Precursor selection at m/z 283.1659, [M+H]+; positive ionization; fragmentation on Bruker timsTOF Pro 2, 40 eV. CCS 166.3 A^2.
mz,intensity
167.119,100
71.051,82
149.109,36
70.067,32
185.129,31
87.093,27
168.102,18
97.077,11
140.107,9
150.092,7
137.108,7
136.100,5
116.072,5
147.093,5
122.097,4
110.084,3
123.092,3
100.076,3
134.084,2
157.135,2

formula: C14H22N2O4
groups: amide
smiles: O=C(NCC1(NC(=O)C2CCCO2)CC1)C1CCCO1
